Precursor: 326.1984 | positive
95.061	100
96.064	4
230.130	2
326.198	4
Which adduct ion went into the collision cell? [M+H-H2O]+. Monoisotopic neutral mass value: 343.2008. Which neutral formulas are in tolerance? C18H25N5O2 (+2.5 ppm), C18H33NOS2 (+3.9 ppm), C15H31F2NO3S (+7.0 ppm); 28 CHNOPSFCl formulas within 10 ppm. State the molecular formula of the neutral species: C18H25N5O2. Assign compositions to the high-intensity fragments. 95.061 C5H7N2+. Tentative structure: Cc1noc(C)c1CNC(=O)NC1CCN(Cc2ccccn2)CC1. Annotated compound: 3-[(3,5-dimethyl-1,2-oxazol-4-yl)methyl]-1-{1-[(pyridin-2-yl)methyl]piperidin-4-yl}urea. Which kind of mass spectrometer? Bruker timsTOF Pro 2. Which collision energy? 20 eV. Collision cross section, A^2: 183.5.
